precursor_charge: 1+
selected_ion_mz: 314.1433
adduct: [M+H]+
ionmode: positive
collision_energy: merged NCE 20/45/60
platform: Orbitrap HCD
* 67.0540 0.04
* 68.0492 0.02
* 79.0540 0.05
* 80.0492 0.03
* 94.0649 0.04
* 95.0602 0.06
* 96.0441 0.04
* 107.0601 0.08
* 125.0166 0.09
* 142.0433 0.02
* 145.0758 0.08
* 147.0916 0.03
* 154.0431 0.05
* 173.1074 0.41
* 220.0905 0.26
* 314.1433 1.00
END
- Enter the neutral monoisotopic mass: 313.1361
- Best-matching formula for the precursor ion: C16H20N5S+
- List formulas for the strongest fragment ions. 220.0905 C11H14N3S+; 173.1074 C11H13N2+; 154.0431 C6H8N3S+; 145.0758 C9H9N2+; 125.0166 C5H5N2S+; 107.0601 C6H7N2+; 95.0602 C5H7N2+; 79.0540 C6H7+
- Annotate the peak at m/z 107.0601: C6H7N2+
- Fragment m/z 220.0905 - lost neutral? C5H6N2
- Which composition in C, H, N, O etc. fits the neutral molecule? C16H19N5S
- Total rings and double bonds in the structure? 10
- Which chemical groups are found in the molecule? aniline nitrogen; pyridine; pyrrolidine
- Identify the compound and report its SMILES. c1ccc(N2CC3CCN(c4nnc(C5CC5)s4)C3C2)nc1
